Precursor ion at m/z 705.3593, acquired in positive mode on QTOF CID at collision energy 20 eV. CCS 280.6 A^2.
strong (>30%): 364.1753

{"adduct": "[2M+Na]+", "neutral_mass": "341.1852", "formula": "C18H23N5O2", "precursor_ion": "C36H46N10NaO4+", "fragments": "364.1753 C18H23N5NaO2+", "rdbe": "10"}
